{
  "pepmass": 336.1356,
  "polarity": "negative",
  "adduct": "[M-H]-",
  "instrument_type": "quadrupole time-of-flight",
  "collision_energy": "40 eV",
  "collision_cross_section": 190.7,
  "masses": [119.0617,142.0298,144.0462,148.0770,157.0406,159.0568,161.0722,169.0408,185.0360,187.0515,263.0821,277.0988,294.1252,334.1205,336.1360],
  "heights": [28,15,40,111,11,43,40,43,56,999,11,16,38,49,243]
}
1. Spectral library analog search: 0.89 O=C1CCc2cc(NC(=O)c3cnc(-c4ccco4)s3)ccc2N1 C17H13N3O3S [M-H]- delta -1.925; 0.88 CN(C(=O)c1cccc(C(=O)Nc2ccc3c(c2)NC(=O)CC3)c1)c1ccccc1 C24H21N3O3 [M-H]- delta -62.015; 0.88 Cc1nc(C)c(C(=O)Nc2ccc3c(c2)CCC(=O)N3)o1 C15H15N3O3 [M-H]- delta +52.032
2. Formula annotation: C19H19N3O3
3. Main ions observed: 294.1252 C17H16N3O2-, 187.0515 C10H7N2O2-, 169.0408 C10H5N2O-, 161.0722 C9H9N2O-, 159.0568 C9H7N2O-, 148.0770 C9H10NO-, 144.0462 C9H6NO-
4. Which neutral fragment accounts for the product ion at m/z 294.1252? C2H2O
5. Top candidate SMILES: CN(C)C(=O)c1cccc(C(=O)Nc2ccc3c(c2)NC(=O)CC3)c1
